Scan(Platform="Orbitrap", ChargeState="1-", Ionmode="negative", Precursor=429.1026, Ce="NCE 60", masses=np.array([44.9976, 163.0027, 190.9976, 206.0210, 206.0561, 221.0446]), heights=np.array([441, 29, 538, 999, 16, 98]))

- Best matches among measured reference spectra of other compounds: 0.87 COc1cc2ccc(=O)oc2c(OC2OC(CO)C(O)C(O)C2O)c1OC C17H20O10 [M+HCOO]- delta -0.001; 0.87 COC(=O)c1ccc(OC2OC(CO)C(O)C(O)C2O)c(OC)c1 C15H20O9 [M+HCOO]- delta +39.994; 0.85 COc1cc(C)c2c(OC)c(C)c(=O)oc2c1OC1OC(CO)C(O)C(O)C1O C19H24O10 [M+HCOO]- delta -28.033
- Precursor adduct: [M+HCOO]-
- Neutral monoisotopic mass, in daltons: 384.1056
- Neutral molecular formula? C17H20O10
- Biosynthetic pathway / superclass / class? Shikimates and Phenylpropanoids > Coumarins > Simple coumarins
- Common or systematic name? Calycanthoside
- Tentative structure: COc1cc2ccc(=O)oc2c(OC)c1OC1OC(CO)C(O)C(O)C1O
